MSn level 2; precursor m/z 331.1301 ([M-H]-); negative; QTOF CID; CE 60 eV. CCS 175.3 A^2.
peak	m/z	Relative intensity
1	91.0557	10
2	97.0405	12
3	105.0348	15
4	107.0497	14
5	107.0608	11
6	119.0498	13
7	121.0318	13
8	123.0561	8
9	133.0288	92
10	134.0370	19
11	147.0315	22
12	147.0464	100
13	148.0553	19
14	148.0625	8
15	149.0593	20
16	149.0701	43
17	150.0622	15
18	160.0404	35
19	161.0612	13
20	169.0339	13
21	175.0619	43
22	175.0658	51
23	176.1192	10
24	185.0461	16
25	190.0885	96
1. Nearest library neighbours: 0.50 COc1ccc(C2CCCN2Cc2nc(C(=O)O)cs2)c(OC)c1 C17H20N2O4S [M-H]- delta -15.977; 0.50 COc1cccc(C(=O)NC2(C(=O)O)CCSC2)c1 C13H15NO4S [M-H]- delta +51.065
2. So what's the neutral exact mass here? 332.1372
3. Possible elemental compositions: C17H20N2O5 (+0.5 ppm), C10H20N8O3S (-1.6 ppm), C13H16N8O3 (+8.6 ppm); 63 CHNOPSFCl formulas within 10 ppm
4. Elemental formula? C17H20N2O5
5. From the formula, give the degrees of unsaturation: 9
6. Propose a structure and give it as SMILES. c1oc(CN2CCCC2c2ccc(OC)cc2OC)nc1C(=O)O
